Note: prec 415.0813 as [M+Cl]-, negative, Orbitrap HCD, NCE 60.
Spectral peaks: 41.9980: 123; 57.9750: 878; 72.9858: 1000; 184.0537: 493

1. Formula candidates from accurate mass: C17H18F2N4O2S (+0.1 ppm), C12H16N10O3S (-2.3 ppm), C12H22ClN6O4P (-2.5 ppm), C14H25ClF3O4P (-3.2 ppm); 72 CHNOPSFCl formulas within 5 ppm
2. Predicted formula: C17H18F2N4O2S
3. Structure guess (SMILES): O=C(Nc1nnc(C2CCOCC2)s1)NC1CC1c1c(F)cccc1F
